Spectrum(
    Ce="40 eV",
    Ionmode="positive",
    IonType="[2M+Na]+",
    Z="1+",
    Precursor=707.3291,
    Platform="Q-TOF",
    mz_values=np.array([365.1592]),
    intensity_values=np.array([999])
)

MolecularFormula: C18H22N4O3. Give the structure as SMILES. CC1CCC(NC(=O)c2cnn(-c3ccccc3)n2)(C(=O)OC)CC1.
